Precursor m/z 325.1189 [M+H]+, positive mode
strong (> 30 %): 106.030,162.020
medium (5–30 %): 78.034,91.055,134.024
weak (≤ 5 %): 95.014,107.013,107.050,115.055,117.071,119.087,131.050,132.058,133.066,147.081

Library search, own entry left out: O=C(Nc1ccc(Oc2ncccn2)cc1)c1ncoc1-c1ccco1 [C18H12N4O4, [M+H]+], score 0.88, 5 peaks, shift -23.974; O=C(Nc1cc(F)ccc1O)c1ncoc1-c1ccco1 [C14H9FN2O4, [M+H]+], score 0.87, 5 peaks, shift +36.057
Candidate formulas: C18H16N2O4 (+1.9 ppm), C16H21O5P (-3.2 ppm), C13H17ClN6O2 (+4.5 ppm), C12H18F2N2O6 (-5.2 ppm), C15H20N2O4S (-8.5 ppm); 61 CHNOPSFCl formulas within 10 ppm
What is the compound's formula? C18H16N2O4
Main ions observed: 162.020 C8H4NO3+; 134.024 C7H4NO2+; 115.055 C9H7+; 106.030 C6H4NO+; 91.055 C7H7+
Molecular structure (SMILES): COc1cccc(C2(NC(=O)c3ncoc3-c3ccco3)CC2)c1
Which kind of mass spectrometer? Bruker timsTOF Pro 2
Which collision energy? 40 eV
Collision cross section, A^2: 175.5
